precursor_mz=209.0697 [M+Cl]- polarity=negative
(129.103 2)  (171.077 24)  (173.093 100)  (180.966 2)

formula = C7H14N2O3
rdbe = 2
class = Carboxylic acids and derivatives / Amino acids, peptides, and analogues
smiles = CC(C)C(NC(=O)CN)C(=O)O
name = Glycyl-L-valine
instrument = Orbitrap ID-X
collision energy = NCE 15%
